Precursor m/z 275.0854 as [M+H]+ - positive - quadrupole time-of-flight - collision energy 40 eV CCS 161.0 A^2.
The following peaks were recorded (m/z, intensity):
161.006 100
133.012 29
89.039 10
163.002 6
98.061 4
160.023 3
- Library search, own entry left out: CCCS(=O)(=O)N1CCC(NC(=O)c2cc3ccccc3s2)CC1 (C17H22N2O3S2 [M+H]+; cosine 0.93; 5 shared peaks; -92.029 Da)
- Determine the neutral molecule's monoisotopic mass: 274.0776
- Possible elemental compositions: C8H20Cl2N4S (-1.6 ppm), C14H14N2O2S (+1.9 ppm), C9H15ClN6S (+5.0 ppm), C6H10F4N6O2 (-7.3 ppm); 40 CHNOPSFCl formulas within 10 ppm
- Which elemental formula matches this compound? C14H14N2O2S
- Report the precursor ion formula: C14H15N2O2S+
- Top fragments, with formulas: 161.006 C9H5OS+; 133.012 C8H5S+; 98.061 C5H8NO+
- What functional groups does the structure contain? amide; lactam; benzene ring; thiophene
- Tentative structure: O=C(NC1CCN(C)C1=O)c1cc2ccccc2s1
